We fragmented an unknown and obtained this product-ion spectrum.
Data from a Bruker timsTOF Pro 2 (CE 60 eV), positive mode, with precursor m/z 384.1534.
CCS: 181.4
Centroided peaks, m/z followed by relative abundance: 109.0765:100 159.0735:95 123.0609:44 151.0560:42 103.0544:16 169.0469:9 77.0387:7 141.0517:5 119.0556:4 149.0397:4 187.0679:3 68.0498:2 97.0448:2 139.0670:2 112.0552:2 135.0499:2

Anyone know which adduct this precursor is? [M+H]+. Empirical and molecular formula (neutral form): C18H20F3N3O3. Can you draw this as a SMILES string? C(CNC(=O)Cc1c(C)nn(C(F)F)c1C)c1cc(F)cc2c1OCOC2.
